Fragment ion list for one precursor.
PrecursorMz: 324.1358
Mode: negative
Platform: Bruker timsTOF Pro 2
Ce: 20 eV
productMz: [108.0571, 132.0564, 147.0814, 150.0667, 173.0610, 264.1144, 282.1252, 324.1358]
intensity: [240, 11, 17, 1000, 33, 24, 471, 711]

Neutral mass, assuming [M-H]-: 324.1358 + 1.0073 = 325.1431 Da.
formula_candidates=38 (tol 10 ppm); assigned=C18H19N3O3; error=+1.3 ppm; rdbe=11
Interpreting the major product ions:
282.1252 C16H16N3O2-, loss of ketene (C2H2O)
173.0610 C11H9O2-, loss of C7H9N3O
150.0667 C7H8N3O-, loss of C11H10O2
108.0571 C5H6N3-, loss of C13H12O3
Suggested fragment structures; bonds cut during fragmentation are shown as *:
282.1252 *Nc1cccnc1NC(=O)CC1CCOc2ccccc21
173.0610 *C(=O)CC1CCOc2ccccc21
150.0667 *Nc1ncccc1NC(C)=O
108.0571 *Nc1cccnc1N*
ID: CC(=O)Nc1cccnc1NC(=O)CC1CCOc2ccccc21  FORMULA: C18H19N3O3
